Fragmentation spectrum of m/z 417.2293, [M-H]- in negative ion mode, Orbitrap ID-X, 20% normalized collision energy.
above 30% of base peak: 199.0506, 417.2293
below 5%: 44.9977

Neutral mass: 418.2369. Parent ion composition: C25H29N4O2-. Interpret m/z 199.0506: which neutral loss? C14H22N2. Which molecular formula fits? C25H30N4O2. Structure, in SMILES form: O=C(CCc1nc2ccccc2c(=O)[nH]1)N1CCCN(CCCc2ccccc2)CC1.
